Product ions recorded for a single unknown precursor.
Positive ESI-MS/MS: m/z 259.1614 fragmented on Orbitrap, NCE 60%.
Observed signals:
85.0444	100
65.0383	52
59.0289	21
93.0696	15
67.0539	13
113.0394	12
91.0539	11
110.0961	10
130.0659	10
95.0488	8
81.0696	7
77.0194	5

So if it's [M+H]+, the molecule itself is 259.1614 - 1.0073 = 258.1541 Da.
We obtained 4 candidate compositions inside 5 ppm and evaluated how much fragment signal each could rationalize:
C13H20F2N2O -1.0 ppm, 100%
C16H19FN2 +3.5 ppm, 87%
C15H24ClF -3.6 ppm, 79%
C8H18N8O2 -4.4 ppm, 44%
C16H19FN2 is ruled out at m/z 95.0488, a fragment that C13H20F2N2O explains as C6H7O+.
Most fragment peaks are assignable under C13H20F2N2O, so it is kept (-1.0 ppm, RDBE 4).
Formulas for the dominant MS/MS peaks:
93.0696 C7H9+, loss of C6H12F2N2O
85.0444 C5H6F+, loss of C8H15FN2O
67.0539 C5H7+, loss of C8H14F2N2O
65.0383 C5H5+, loss of C8H16F2N2O
59.0289 C3H4F+, loss of C10H17FN2O
The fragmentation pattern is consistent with CC(F)(F)C1(C(=O)N2CC3CCCC3(N)C2)CC1, formula C13H20F2N2O.
